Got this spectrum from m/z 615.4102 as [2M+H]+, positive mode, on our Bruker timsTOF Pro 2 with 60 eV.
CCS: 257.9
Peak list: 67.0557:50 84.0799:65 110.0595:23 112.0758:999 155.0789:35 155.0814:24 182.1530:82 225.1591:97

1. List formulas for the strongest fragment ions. 225.1591 C12H21N2O2+; 182.1530 C11H20NO+; 112.0758 C6H10NO+; 84.0799 C5H10N+; 67.0557 C5H7+
2. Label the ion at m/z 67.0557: C5H7+
3. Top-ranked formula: C15H25N5O2
4. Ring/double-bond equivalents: 6
5. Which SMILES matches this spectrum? CC(C)C(C)NC(=O)C1CCN(C(=O)Nc2cn[nH]c2)CC1
